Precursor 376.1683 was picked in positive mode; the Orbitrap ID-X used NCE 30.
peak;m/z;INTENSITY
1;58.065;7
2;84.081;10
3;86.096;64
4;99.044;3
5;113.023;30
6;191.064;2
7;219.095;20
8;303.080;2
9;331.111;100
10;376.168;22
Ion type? [M+H]+. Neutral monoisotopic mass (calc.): 375.1617. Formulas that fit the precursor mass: C20H18FN7 (+0.7 ppm), C19H25N3O3S (-1.7 ppm), C17H19F2N7O (-2.4 ppm), C15H28ClF2NO5 (-3.7 ppm), C17H24F3N3OS (+4.8 ppm); 43 CHNOPSFCl formulas within 5 ppm. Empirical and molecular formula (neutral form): C19H25N3O3S. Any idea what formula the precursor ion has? C19H26N3O3S+. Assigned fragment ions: 331.111 C17H19N2O3S+, 219.095 C12H15N2S+, 113.023 C5H5O3+, 86.096 C5H12N+, 84.081 C5H10N+. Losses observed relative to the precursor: C2H7N (dimethylamine or ethylamine) to 331.111. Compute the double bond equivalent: 9. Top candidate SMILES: Cc1cc(C)c2nc(N(CCCN(C)C)C(=O)C3=COCCO3)sc2c1.
